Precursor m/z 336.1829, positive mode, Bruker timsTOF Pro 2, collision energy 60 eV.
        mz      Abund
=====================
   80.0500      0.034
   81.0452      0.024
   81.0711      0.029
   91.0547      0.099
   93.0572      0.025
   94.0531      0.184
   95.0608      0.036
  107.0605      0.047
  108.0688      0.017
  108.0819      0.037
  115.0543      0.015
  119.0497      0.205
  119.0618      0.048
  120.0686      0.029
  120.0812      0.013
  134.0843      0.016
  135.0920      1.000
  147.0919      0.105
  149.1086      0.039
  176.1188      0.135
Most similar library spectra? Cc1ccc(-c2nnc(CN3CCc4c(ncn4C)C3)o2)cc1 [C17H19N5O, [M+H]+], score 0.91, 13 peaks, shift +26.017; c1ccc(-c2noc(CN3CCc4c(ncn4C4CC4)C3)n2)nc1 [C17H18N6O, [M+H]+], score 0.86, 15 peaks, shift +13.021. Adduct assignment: [M+H]+. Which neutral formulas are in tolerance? C8H24ClF2N9O (-1.2 ppm), C18H26ClN3O (-2.4 ppm), C19H21N5O (+3.0 ppm), C11H25F4N5S (-3.2 ppm), C16H27F2NO2S (+7.7 ppm); 25 CHNOPSFCl formulas within 10 ppm. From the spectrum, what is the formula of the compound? C19H21N5O. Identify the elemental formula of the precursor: C19H22N5O+. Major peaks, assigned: 176.1188 C10H14N3+; 149.1086 C9H13N2+; 147.0919 C9H11N2+; 135.0920 C8H11N2+; 119.0618 C7H7N2+; 107.0605 C6H7N2+; 94.0531 C5H6N2+; 91.0547 C7H7+. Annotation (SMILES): Cc1ccc(-c2nnc(CN3CCc4c(ncn4C4CC4)C3)o2)cc1. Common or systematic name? 2-({1-cyclopropyl-1H,4H,5H,6H,7H-imidazo[4,5-c]pyridin-5-yl}methyl)-5-(4-methylphenyl)-1,3,4-oxadiazole.
